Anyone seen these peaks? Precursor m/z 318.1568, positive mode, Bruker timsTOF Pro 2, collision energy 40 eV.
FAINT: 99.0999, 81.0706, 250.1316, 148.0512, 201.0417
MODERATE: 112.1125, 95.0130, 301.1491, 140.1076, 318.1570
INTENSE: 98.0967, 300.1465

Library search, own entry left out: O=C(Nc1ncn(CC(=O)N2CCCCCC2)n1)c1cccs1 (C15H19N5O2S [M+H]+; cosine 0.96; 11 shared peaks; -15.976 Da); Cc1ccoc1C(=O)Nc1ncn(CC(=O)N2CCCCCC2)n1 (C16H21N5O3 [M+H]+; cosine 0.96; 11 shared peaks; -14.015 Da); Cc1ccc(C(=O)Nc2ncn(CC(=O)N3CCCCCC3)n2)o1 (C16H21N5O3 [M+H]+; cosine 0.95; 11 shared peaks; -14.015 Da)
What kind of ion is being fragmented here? [M+H]+
Molecular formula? C15H19N5O3
What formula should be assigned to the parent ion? C15H20N5O3+
What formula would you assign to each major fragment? 300.1465 C15H18N5O2+, 112.1125 C7H14N+, 98.0967 C6H12N+
So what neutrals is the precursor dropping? H2O (water) to 300.1465
Functional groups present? amide, furan
Structure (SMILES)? C1CCCCCN1C(=O)Cn1cnc(NC(=O)c2ccco2)n1
